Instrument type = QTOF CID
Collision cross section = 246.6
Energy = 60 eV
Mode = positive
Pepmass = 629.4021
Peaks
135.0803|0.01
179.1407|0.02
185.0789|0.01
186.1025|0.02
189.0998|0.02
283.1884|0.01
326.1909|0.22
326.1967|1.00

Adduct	[2M+Na]+
Neutral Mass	303.2059
Formula	C16H25N5O
Smiles	O=C(CN1CCCC1c1nnc2n1CCCCC2)NC1CC1
